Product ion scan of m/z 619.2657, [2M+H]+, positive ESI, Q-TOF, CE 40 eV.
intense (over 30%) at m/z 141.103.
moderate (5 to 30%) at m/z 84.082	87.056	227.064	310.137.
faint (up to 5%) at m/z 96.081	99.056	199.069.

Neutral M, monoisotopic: 309.1289. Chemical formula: C15H17F2N3O2. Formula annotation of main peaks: 141.103 C7H13N2O+; 87.056 C3H7N2O+; 84.082 C5H10N+. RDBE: 8. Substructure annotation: lactam, urea, benzene ring, aryl fluoride. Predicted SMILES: O=C1CN(C(=O)NCc2cc(F)ccc2F)CN1CC1CC1.
